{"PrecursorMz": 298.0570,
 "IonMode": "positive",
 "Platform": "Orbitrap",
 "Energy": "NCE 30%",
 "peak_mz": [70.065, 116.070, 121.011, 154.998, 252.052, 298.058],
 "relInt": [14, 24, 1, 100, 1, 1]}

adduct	[M+H]+
formula	C13H15NO3S2
groups	carboxylic acid; amide; thioether; pyrrolidine; thiophene
smiles	C1Cc2sccc2C(C(=O)N2CCCC2C(=O)O)S1
